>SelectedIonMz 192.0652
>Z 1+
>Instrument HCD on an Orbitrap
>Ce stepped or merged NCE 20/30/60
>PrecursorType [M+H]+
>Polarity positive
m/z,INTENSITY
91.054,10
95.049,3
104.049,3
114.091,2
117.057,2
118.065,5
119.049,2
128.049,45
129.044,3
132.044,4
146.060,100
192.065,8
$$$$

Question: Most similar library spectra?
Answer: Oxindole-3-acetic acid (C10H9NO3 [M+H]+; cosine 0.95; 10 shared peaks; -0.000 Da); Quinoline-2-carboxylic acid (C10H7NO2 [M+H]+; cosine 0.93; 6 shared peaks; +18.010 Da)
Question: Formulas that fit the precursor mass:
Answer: C8H11F2NS (-0.5 ppm), C10H9NO3 (-1.7 ppm), C5H10ClN5O (+2.8 ppm)
Question: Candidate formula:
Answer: C10H9NO3
Question: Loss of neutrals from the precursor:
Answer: CH2O2 (formic acid (or H2O + CO)) to 146.060
Question: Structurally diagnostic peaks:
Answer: 91.054 = benzyl/tropylium
Question: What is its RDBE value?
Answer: 7
Question: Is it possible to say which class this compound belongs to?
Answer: Organoheterocyclic compounds > Quinolines and derivatives
Question: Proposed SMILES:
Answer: O=C1CC(C(=O)O)c2ccccc2N1
